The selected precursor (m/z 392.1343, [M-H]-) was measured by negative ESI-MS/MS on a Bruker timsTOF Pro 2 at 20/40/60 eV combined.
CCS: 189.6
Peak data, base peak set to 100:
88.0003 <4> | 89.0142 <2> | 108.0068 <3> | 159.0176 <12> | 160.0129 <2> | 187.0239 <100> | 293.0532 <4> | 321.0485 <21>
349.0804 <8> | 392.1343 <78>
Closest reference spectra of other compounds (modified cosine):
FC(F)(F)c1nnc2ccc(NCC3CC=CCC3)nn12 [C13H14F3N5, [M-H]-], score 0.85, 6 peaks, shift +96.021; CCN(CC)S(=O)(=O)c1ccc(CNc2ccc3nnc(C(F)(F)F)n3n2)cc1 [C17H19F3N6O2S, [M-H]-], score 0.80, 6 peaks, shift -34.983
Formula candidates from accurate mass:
C18H18F3N5O2 (+0.8 ppm), C14H26F3NO6S (-4.4 ppm), C16H28Cl2F3NO2 (-8.5 ppm); 117 CHNOPSFCl formulas within 10 ppm
Elemental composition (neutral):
C18H18F3N5O2
What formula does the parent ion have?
C18H17F3N5O2-
Best-matching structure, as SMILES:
CC(C)C(Nc1ccc2nnc(C(F)(F)F)n2n1)c1ccc2c(c1)OCCO2
